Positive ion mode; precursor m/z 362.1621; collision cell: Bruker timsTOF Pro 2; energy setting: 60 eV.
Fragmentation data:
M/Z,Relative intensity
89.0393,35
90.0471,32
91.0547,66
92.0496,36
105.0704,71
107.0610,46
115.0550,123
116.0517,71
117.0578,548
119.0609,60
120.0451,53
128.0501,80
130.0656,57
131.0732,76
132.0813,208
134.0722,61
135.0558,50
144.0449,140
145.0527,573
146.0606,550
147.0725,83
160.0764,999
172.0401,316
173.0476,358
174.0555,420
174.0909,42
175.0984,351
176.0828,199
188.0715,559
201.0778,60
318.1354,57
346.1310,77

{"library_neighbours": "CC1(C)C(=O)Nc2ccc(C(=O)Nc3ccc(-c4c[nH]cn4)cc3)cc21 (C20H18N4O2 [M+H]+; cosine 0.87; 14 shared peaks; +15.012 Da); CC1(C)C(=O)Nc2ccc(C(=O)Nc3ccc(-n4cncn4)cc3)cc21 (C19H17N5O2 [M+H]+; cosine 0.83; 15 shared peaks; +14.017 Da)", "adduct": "[M+H]+", "formula": "C20H19N5O2", "fragments": "188.0715 C11H10NO2+; 175.0984 C9H11N4+; 174.0555 C10H8NO2+; 172.0401 C10H6NO2+; 160.0764 C10H10NO+; 146.0606 C9H8NO+; 132.0813 C9H10N+; 117.0578 C8H7N+", "groups": "amide; lactam; benzene ring", "smiles": "CC1(C)C(=O)Nc2ccc(C(=O)Nc3ccc(-c4nc(C)n[nH]4)cc3)cc21"}
